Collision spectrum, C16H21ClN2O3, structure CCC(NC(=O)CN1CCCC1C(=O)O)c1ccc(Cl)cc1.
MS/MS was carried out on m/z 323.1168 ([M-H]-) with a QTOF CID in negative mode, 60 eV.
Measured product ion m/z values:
dominant (over 30%): [111.002 114.057 126.056]
intermediate (5 to 30%): [108.044 110.061 144.045 165.000 219.036]
Ion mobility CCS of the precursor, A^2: 178.8
